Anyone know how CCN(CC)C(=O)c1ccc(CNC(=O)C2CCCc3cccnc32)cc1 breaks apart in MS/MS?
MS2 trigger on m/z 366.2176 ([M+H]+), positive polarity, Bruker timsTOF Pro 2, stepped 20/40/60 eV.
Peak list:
strong (>30%): 132.0812 366.2183
medium (5-30%): 91.0546 117.0576 118.0416 119.0858 130.0654 134.0604 160.0762 162.1282 190.1232 207.1499
weak (<5%): 89.0392 90.0467 115.0548 145.0652
CCS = 186.1
